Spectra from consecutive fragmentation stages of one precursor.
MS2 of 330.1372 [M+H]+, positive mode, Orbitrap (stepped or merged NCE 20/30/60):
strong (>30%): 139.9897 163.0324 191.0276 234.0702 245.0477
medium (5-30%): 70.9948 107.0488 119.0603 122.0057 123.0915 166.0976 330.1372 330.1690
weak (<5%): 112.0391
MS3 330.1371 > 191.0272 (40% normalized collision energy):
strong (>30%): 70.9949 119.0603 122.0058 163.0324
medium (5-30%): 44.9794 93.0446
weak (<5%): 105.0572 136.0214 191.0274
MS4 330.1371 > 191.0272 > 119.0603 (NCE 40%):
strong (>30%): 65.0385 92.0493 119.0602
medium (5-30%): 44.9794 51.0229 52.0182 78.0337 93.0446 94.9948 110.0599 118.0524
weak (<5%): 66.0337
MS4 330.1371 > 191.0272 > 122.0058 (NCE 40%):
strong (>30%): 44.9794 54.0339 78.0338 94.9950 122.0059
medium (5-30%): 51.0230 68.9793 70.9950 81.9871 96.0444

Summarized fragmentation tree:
C16H20N5OS+ -(C7H13N3)-> C9H7N2OS+ -(C2OS)-> C7H7N2+
Top-ranked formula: C16H19N5OS. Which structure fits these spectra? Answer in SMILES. Cc1cc(C)n(CCNC(=O)c2nc(-n3cccc3)sc2C)n1. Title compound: N-[2-(3,5-dimethyl-1H-pyrazol-1-yl)ethyl]-5-methyl-2-(1H-pyrrol-1-yl)-1,3-thiazole-4-carboxamide.
